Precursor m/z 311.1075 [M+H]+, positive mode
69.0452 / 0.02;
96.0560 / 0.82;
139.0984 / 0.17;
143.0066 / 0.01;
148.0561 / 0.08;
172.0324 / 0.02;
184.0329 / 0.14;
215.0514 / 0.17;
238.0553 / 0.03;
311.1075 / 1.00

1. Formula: C14H16ClFN4O
2. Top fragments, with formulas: 184.0329 C9H8ClFN+, 148.0561 C9H7FN+, 96.0560 C4H6N3+
3. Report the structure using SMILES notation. Cn1ncc(CN2CCOC(c3ccc(F)cc3Cl)C2)n1
4. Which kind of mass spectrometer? Bruker timsTOF Pro 2
5. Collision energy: stepped 20/40/60 eV
6. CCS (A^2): 169.2
